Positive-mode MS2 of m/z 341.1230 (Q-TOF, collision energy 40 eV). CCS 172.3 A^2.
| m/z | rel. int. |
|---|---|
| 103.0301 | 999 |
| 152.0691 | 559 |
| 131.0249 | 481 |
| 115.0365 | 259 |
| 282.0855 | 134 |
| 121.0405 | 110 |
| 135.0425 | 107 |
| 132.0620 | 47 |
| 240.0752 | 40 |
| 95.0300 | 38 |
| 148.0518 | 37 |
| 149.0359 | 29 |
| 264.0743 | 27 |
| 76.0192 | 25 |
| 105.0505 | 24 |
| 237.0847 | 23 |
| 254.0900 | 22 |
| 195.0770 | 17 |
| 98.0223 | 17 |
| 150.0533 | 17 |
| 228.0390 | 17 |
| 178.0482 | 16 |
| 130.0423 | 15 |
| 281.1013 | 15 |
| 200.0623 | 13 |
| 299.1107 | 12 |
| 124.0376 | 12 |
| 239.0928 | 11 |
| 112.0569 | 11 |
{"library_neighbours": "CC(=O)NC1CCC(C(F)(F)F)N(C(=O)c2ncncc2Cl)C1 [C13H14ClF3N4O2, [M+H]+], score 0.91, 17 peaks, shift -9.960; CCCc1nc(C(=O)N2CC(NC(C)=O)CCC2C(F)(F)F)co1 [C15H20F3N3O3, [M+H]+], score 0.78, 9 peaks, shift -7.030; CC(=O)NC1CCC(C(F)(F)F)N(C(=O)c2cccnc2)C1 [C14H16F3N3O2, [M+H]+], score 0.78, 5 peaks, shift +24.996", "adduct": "[M+H]+", "neutral_mass": "340.1147", "formula": "C15H15F3N4O2", "precursor_ion": "C15H16F3N4O2+", "fragments": "282.0855 C13H11F3N3O+; 240.0752 C11H9F3N3+; 152.0691 C6H9F3N+; 135.0425 C6H6F3+; 132.0620 C6H8F2N+", "name": "N-[1-(5-cyanopyridine-2-carbonyl)-6-(trifluoromethyl)piperidin-3-yl]acetamide", "smiles": "CC(=O)NC1CCC(C(F)(F)F)N(C(=O)c2ccc(C#N)cn2)C1"}
